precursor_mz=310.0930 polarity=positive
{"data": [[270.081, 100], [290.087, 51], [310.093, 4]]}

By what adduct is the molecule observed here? [M+H]+. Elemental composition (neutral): C13H13F2N5S. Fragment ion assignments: 290.087 C13H13FN5S+, 270.081 C13H12N5S+. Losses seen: FH (hydrogen fluoride) to 290.087. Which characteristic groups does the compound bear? thiophene, pyrazole, pyrimidine. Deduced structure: CCc1cc2c(Nc3cnn(C)c3C(F)F)ncnc2s1. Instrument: Orbitrap ID-X. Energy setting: 30% (normalized).
